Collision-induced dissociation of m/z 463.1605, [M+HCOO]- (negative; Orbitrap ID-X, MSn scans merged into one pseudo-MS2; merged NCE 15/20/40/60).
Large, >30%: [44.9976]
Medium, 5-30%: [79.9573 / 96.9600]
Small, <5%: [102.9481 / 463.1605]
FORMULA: C22H26O8
GROUPS: alcohol; methoxy; benzene ring
SMILES: COc1cc(C2c3cc4c(cc3C(O)C(CO)C2CO)OCO4)cc(OC)c1OC
NAME: Picropodophyllol
